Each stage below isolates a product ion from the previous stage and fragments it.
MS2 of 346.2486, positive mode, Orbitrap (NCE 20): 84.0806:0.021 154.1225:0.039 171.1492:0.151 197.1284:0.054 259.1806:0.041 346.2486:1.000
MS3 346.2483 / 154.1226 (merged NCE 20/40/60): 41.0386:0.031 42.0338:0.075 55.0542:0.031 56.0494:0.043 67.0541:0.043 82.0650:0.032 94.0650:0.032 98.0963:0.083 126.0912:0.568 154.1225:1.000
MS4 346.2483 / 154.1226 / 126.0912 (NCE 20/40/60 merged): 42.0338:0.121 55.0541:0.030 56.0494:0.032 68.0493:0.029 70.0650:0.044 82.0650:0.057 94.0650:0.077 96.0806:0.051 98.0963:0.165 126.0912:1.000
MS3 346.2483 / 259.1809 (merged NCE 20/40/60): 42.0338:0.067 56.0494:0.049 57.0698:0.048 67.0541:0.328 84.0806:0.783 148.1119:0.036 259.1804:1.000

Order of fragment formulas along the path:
C20H32N3O2+, minus C11H16N2O gives C9H16NO+, minus C2H4 gives C7H12NO+
C20H32N3O2+, minus C4H9NO gives C16H23N2O+
1. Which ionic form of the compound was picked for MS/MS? [M+H]+
2. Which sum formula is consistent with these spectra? C20H31N3O2
3. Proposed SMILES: CC(C)(C)c1ccc(NC(=O)NCC2(N3CCOCC3)CCC2)cc1
